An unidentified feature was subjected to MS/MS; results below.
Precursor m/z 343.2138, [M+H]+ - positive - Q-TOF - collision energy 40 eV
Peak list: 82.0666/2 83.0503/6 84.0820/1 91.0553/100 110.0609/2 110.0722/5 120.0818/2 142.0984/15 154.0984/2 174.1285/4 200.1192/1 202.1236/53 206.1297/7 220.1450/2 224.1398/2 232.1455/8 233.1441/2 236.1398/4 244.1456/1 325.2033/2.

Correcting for [M+H]+, the parent compound comes out at 343.2138 - 1.0073 = 342.2065 Da.
With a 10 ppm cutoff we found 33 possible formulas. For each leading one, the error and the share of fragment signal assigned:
C12H26N10S +0.8 ppm, 95%
C19H26N4O2 +2.8 ppm, 100%
C12H23FN10O +7.3 ppm, 98%
Result: C19H26N4O2 (+2.8 ppm, RDBE 9). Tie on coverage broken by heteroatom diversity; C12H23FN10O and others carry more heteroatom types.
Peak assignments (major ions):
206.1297 C11H16N3O+, loss of C8H11NO
202.1236 C13H16NO+, loss of C6H11N3O
142.0984 C6H12N3O+, loss of C13H15NO
91.0553 C7H7+, loss of C12H20N4O2; benzyl/tropylium
83.0503 C5H7O+, loss of C14H20N4O
Structure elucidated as N(C(=O)C1CN(Cc2ccccc2)CC1C)c1ccn(CCOC)n1; its formula is C19H26N4O2.
